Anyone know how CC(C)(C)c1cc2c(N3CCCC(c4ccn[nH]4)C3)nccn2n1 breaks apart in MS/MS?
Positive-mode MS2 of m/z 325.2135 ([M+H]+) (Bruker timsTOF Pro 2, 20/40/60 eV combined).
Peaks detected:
mz: [81.045, 107.061, 135.092, 191.129, 203.129, 243.161, 269.151, 325.214]
abundance: [14, 3, 28, 8, 9, 6, 3, 100]
CCS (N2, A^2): 183.5
